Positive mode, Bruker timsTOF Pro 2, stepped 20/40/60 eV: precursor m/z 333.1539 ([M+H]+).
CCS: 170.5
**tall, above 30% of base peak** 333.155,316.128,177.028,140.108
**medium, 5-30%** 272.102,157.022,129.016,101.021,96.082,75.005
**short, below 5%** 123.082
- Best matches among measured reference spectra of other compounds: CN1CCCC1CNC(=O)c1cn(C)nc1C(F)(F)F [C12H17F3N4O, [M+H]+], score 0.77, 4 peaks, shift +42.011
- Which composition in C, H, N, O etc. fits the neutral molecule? C14H19F3N4O2
- Functional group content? amide, pyrazole, trifluoromethyl
- Structure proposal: Cc1c(C(F)(F)F)n[nH]c1C(=O)N1CCCC(CC(N)=O)CC1
